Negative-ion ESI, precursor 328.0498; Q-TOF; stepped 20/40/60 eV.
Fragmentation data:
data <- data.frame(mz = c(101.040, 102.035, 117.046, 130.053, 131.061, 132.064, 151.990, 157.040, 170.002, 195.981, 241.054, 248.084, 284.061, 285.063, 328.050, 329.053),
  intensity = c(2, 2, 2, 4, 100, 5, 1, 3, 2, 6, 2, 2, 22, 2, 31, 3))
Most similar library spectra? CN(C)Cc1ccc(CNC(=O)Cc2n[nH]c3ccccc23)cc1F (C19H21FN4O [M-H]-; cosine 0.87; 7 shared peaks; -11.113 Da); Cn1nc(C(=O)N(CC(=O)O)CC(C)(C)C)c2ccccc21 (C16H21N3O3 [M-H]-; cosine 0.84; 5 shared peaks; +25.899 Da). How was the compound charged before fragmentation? [M-H]-. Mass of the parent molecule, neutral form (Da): 329.0567. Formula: C16H12ClN3O3. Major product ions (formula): 284.061 C15H11ClN3O-; 195.981 C8H3ClNO3-; 131.061 C8H7N2-; 130.053 C8H6N2-. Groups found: carboxylic acid; amide; benzene ring; pyrazole; aryl chloride. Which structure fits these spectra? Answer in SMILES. O=C(Cc1n[nH]c2ccccc12)Nc1cc(Cl)cc(C(=O)O)c1.
